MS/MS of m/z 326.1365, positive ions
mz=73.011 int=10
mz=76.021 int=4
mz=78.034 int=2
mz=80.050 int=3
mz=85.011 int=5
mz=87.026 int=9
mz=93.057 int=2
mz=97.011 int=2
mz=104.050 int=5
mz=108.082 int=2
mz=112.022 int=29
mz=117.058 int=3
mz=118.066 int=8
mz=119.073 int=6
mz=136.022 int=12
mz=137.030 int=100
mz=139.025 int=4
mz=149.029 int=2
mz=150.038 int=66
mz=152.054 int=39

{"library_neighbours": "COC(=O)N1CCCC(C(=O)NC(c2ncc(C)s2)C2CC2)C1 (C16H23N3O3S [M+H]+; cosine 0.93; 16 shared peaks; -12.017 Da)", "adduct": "[M+H]+", "formula": "C15H23N3OS2", "groups": "urea, thioether, thiazole", "smiles": "C1(C)C(C)SCCN1C(=O)NC(c1ncc(C)s1)C1CC1", "instrument": "Bruker timsTOF Pro 2", "collision_energy": "60 eV", "ccs": "178.3"}
